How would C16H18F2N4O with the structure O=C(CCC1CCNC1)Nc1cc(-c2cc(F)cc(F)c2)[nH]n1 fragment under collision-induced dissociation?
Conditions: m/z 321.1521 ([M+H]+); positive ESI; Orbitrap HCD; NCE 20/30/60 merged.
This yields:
small, below 5%: 67.0416 [C4H5N+] 80.0494 [C5H6N+]. medium, 5-30%: 196.0681 [C9H8F2N3+]. large, above 30% of base peak: 82.0650 [C5H8N+] 126.0913 [C7H12NO+] 321.1522 [C16H19F2N4O+].
